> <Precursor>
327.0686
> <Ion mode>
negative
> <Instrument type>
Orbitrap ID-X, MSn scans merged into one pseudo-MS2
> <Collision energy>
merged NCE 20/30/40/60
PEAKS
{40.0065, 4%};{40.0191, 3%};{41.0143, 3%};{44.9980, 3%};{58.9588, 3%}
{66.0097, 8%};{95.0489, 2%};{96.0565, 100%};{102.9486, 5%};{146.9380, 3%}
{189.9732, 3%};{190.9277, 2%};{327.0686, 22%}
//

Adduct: [M-H]-
Formula: C13H17ClN4O2S
Fragments: 189.9732 C6H5ClNO2S-, 96.0565 C4H6N3-
Name: 4-Chloro-N-[2-(3,5-dimethyl-[1,2,4]triazol-1-yl)-propyl]-benzenesulfonamide
Smiles: Cc1nc(C)n(C(C)CNS(=O)(=O)c2ccc(Cl)cc2)n1
